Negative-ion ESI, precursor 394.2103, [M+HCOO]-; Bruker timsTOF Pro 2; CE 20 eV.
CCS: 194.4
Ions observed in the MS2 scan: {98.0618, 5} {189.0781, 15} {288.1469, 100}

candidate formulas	C17H27N5O3 (+2.0 ppm), C17H35NO2S2 (+3.4 ppm), C12H27F4N5O2 (+5.8 ppm); 19 CHNOPSFCl formulas within 10 ppm
formula	C17H27N5O3
smiles	CC(C)OC(=O)CCC(C)NC(=O)C1=C(C)N(C)c2ncnn2C1C
